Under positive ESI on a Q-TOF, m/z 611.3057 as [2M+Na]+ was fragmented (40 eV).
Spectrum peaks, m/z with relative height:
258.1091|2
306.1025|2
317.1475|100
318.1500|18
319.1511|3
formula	C15H22N2O4
fragments	317.1475 C15H22N2NaO4+
